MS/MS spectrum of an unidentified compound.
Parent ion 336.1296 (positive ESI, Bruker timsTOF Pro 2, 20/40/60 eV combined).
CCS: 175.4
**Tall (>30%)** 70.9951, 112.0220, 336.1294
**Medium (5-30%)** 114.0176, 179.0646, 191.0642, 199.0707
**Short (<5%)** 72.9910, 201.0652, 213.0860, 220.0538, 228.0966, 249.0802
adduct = [M+H]+
formula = C15H18FN5OS
smiles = O=C(NCC1CC(F)CN1Cc1csc(C)n1)c1ccnnc1
name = N-{[(2S,4S)-4-fluoro-1-[(2-methyl-1,3-thiazol-4-yl)methyl]pyrrolidin-2-yl]methyl}pyridazine-4-carboxamide
